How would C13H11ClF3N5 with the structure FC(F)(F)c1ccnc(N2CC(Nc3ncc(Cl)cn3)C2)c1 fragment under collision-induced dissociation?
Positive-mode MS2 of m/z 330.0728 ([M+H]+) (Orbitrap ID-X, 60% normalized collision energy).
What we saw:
201.0633 999
168.0321 415
175.0476 290
164.0316 265
142.0163 160
181.0570 136
131.0003 133
132.0678 126
200.0553 87
130.0163 53
131.0600 50
163.0472 43
186.0396 38
154.0163 37
146.0210 34
115.0052 34
148.0367 30
140.0007 29
199.0480 27
